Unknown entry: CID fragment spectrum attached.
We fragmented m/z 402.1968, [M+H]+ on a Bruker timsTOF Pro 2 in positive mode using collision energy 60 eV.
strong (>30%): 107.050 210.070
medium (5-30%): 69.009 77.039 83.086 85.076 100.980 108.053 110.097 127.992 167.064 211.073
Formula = C20H27N5O2S
Smiles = O=C(Nc1nnc(C2CCCCC2)s1)N1CCN(Cc2cccc(O)c2)CC1
